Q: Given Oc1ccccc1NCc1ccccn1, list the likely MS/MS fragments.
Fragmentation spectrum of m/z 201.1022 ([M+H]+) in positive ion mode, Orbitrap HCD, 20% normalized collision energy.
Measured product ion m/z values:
low abundance	184.0759 [C12H10NO+]
less abundant	94.0648 [C6H8N+], 110.0597 [C6H8NO+]
abundant	93.0569 [C6H7N+], 109.0519 [C6H7NO+], 201.1022 [C12H13N2O+]
